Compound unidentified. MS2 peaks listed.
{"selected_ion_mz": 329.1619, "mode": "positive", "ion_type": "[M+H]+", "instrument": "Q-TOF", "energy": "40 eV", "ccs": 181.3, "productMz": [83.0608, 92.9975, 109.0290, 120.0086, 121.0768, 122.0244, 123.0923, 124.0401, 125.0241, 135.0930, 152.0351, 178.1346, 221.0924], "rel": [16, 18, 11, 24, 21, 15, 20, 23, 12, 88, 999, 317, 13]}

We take [M+H]+, so the intact neutral weighs 329.1619 - 1.0073 = 328.1546 Da.
With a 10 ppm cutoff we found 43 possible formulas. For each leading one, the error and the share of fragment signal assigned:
C14H21FN4O4 -0.2 ppm, 100%
C15H25N2O4P -1.7 ppm, 100%
C17H20N4O3 +3.3 ppm, 100%
C12H21ClN8O +5.9 ppm, 100%
C11H21N8O2P +6.4 ppm, 100%
Tie-break: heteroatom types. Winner C17H20N4O3 (+3.3 ppm, RDBE 10); runner-up C14H21FN4O4 needs more element kinds.
Breaking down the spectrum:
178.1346 C10H16N3+, loss of C7H5NO3
152.0351 C7H6NO3+, loss of C10H15N3
135.0930 C8H11N2+, loss of C9H10N2O3
Bond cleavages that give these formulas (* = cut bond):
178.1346 *N1CCN(c2cnccc2C)CC1
152.0351 *C(=O)c1c[nH]c(=O)cc1OC
The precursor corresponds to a C17H20N4O3 species with structure COc1cc(=O)[nH]cc1C(=O)N1CCN(c2cnccc2C)CC1.
